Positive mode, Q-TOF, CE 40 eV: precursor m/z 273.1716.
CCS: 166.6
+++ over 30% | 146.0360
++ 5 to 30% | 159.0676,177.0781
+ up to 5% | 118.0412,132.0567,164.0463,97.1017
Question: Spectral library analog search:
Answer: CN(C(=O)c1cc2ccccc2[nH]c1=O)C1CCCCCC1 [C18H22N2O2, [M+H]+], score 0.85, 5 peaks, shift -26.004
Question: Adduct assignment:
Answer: [M+H]+
Question: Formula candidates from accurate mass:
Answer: C15H20N4O (+2.2 ppm), C15H28S2 (+4.0 ppm), C10H20F4N4 (+7.0 ppm), C8H17FN10 (+7.9 ppm); 10 CHNOPSFCl formulas within 10 ppm
Question: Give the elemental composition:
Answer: C15H20N4O
Question: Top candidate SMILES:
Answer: CC1CCCCC1N(C)C(=O)c1cn2cccnc2n1
